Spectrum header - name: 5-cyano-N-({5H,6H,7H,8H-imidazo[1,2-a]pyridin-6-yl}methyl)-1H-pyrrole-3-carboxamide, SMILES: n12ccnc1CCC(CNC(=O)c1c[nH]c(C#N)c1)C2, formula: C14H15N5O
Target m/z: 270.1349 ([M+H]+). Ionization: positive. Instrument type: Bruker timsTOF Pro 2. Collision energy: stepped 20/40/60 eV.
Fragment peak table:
strong (>30%): 270.1358 119.0245
medium (5-30%): 135.0921 152.1189 121.0764 95.0606 91.0295 81.0451 120.0684 119.0611
weak (<5%): 133.0764 82.0525 178.0978 123.0920
Ion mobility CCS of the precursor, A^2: 169.3
